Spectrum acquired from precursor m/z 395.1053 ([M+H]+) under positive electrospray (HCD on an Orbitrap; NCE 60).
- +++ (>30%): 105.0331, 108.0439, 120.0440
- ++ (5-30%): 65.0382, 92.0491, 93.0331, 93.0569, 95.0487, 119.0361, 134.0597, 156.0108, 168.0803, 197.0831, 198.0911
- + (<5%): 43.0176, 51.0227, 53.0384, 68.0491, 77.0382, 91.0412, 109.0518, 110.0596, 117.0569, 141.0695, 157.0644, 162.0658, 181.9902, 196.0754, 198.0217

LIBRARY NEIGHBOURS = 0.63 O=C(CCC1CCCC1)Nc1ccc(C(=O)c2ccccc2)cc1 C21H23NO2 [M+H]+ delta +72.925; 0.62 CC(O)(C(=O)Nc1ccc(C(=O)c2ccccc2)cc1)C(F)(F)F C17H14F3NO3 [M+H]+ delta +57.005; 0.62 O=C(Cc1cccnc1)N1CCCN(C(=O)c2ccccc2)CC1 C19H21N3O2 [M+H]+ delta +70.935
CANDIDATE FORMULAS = C21H18N2O4S (-1.8 ppm), C14H20F6N2S2 (+2.1 ppm), C11H14ClF3N10O (-3.2 ppm), C16H21F3N2O2S2 (-4.1 ppm), C21H16ClFN4O (-4.2 ppm); 98 CHNOPSFCl formulas within 5 ppm
FORMULA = C21H18N2O4S
GROUPS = amide; ketone; aniline nitrogen; sulfonamide; benzene ring
SMILES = CC(=O)Nc1ccc(S(=O)(=O)Nc2ccc(C(=O)c3ccccc3)cc2)cc1
